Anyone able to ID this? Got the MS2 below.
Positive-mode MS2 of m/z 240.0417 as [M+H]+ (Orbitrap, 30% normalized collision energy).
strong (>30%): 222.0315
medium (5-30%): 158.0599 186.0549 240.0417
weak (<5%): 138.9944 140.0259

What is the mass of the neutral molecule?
239.0349
Formula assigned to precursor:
C11H11ClNO3+
Key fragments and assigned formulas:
222.0315 C11H9ClNO2+; 186.0549 C11H8NO2+; 158.0599 C10H8NO+
Give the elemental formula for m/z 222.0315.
C11H9ClNO2+
NEUTRAL_LOSSES:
H2O (water) to 222.0315
Give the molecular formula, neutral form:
C11H10ClNO3
What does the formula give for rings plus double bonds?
7
Functional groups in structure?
carboxylic acid; lactam; benzene ring; aryl chloride
Best-matching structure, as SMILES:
O=C(O)c1ccc(Cl)c(N2CCCC2=O)c1
